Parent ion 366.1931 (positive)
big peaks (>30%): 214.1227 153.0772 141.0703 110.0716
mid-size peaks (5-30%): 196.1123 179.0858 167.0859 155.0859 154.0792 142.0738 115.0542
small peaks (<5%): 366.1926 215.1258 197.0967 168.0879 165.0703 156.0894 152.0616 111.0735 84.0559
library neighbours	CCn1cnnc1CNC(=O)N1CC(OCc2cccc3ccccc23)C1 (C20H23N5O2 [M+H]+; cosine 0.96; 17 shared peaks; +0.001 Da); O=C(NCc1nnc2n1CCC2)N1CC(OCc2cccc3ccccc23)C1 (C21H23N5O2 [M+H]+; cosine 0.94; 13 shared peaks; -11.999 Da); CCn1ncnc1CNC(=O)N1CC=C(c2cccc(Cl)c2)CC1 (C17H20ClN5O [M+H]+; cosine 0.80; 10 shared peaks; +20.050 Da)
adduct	[M+H]+
formula	C20H23N5O2
groups	urea, benzene ring
smiles	CC(NC(=O)N1CC(OCc2cccc3ccccc23)C1)c1nncn1C
instrument	Bruker timsTOF Pro 2
collision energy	20/40/60 eV combined
ccs	187.5
